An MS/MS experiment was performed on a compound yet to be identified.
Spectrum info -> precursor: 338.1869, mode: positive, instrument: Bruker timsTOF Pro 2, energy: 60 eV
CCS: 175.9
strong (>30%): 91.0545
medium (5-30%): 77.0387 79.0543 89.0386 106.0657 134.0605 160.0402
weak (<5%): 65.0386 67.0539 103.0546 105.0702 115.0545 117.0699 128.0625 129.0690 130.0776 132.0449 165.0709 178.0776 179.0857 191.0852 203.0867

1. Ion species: [M+H]+
2. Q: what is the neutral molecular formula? C20H23N3O2
3. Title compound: 3-[({[(1-phenylcyclobutyl)methyl]carbamoyl}amino)methyl]benzamide
4. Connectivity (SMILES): NC(=O)c1cccc(CNC(=O)NCC2(c3ccccc3)CCC2)c1
